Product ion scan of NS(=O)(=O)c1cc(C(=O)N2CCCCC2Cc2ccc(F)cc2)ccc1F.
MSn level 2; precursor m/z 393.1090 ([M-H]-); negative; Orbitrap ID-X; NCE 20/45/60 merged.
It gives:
41.998 = 3 "CNO-"
61.970 = 6 "NOS-"
77.965 = 33 "NO2S-"
78.973 = 2 "HNO2S-"
79.981 = 12 "H2NO2S-"
90.034 = 12 "C6H4N-"
110.040 = 3 "C6H5FN-"
111.025 = 4
152.988 = 2 "C6H3NO2S-"
153.996 = 4 "C6H4NO2S-"
174.002 = 15
199.087 = 3
200.094 = 2
209.002 = 3 "C8H5N2O3S-"
215.082 = 4
263.049 = 13 "C12H11N2O3S-"
373.102 = 25 "C19H18FN2O3S-"
393.109 = 100 "C19H19F2N2O3S-"
